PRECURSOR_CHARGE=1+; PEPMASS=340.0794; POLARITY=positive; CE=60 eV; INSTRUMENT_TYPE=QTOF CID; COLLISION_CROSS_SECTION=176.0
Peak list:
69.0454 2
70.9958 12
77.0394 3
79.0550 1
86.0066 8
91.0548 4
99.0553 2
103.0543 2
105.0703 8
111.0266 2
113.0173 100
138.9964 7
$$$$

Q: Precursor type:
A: [M+H]+
Q: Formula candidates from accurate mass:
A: C10H14FN3O9 (+2.1 ppm), C14H17N3O3S2 (+2.9 ppm), C16H16Cl2FN3 (+4.7 ppm); 92 CHNOPSFCl formulas within 10 ppm
Q: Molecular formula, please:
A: C14H17N3O3S2
Q: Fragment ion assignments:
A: 138.9964 C5H3N2OS+; 113.0173 C4H5N2S+; 86.0066 C3H4NS+
Q: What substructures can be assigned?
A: ester; urea; thiophene; thiazole
Q: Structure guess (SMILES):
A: O(CC)C(=O)Cc1csc(NC(=O)NCCc2cccs2)n1
